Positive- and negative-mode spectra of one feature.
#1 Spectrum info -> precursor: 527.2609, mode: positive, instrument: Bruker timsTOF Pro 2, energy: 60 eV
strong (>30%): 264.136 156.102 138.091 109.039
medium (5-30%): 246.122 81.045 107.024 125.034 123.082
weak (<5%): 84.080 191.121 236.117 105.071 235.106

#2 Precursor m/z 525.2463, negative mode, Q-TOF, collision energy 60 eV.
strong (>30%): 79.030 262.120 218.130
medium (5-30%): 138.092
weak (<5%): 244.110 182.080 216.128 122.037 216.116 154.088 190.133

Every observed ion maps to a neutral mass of 263.1268 from 527.2609 as [2M+H]+; 263.1268 from 525.2463 as [2M-H]-.
What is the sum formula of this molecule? C13H17N3O3. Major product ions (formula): from the [2M+H]+ precursor, 156.102 C8H14NO2+; 123.082 C8H11O+; 109.039 C5H5N2O+; 107.024 C5H3N2O+; 81.045 C4H5N2+. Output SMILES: O=C(O)CCC1CCCCN1C(=O)c1ccnnc1.
